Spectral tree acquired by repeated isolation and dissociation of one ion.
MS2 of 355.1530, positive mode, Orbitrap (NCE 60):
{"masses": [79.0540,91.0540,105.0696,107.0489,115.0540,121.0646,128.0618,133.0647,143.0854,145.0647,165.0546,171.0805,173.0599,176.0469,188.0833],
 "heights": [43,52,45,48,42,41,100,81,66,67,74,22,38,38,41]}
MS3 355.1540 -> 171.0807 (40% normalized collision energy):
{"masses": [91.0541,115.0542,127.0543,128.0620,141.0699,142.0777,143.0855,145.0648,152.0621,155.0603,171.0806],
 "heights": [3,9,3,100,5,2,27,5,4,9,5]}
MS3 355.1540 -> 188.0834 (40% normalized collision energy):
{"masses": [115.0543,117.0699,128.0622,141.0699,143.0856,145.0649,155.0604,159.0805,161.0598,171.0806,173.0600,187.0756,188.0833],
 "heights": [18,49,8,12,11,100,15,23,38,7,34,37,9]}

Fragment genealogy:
C21H23O5+ -(C9H12O4)-> C12H11O+
C21H23O5+ -(C9H11O3)-> C12H12O2+
Question: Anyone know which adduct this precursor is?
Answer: [M+H]+
Question: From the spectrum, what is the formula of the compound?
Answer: C21H22O5
Question: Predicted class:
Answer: Phenylpropanoids and polyketides / 2-arylbenzofuran flavonoids
Question: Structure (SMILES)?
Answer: c1c(C2Oc3c(OC)cc(C=CC)cc3C2C)cc2c(c1OC)OCO2
